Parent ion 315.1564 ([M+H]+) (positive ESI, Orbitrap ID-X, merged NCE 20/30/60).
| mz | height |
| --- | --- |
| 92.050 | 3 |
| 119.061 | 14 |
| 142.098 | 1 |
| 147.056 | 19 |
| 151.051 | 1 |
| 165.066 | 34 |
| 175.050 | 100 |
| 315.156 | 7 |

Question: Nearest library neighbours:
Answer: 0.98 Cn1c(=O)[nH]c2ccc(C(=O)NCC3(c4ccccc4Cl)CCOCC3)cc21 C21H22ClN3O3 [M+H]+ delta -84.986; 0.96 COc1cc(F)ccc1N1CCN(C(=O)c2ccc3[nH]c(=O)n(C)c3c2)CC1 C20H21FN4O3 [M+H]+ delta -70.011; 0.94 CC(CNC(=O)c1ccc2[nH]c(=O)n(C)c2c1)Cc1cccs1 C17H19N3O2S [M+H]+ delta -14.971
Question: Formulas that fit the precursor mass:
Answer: C15H18N6O2 (0.0 ppm), C15H26N2OS2 (+1.5 ppm), C20H20F2O (+2.9 ppm), C9H24Cl2N8 (-3.1 ppm), C10H18F4N6O (+4.1 ppm); 20 CHNOPSFCl formulas within 5 ppm
Question: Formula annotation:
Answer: C15H18N6O2
Question: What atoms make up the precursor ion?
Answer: C15H19N6O2+
Question: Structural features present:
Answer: amide, benzene ring, imidazole
Question: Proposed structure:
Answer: O=C(NCc1nc(C(C)C)n[nH]1)c1ccc2[nH]c(=O)n(C)c2c1
